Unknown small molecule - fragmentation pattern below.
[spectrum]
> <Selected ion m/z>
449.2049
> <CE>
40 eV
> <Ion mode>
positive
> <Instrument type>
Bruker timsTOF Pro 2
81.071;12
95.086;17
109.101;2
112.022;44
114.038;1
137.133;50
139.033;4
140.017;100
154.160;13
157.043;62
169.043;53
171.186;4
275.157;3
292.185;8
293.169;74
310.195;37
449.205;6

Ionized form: [M+H]+. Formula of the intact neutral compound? C22H32N4O2S2. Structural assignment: Cc1nc(CC(=O)NCC2(C)CC(NC(=O)Cc3csc(C)n3)CC(C)(C)C2)cs1.
